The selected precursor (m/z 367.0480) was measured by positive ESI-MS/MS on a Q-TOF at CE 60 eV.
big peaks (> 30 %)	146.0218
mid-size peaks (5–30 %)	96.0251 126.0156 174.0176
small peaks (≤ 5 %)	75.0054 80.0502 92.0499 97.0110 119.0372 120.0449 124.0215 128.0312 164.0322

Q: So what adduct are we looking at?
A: [M+H]+
Q: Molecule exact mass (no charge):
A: 366.0398
Q: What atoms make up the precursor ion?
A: C15H10F3N4O2S+
Q: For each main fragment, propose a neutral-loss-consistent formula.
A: 146.0218 C6H3F3N+
Q: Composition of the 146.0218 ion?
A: C6H3F3N+
Q: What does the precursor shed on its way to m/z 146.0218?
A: C9H7N3O2S
Q: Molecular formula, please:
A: C15H9F3N4O2S
Q: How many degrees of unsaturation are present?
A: 12
Q: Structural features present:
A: amide, pyridine, furan, trifluoromethyl
Q: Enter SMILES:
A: O=C(Nc1nnc(C=Cc2ccco2)s1)c1ccc(C(F)(F)F)nc1
